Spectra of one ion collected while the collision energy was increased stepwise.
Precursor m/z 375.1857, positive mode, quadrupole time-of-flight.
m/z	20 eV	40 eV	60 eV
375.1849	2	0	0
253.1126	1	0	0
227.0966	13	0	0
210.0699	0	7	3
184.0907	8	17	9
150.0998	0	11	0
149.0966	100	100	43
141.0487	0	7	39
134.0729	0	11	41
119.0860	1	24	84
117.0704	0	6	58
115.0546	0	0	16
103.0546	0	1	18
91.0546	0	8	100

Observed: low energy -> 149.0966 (C10H13O+) base peak; high energy -> 91.0546 (C7H7+) base peak.
- Adduct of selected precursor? [M+H]+
- Which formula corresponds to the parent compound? C19H26N4O2S
- Structure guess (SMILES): COc1ccc(C)cc1C(C)NC(=O)N1CCN(c2nc(C)cs2)CC1
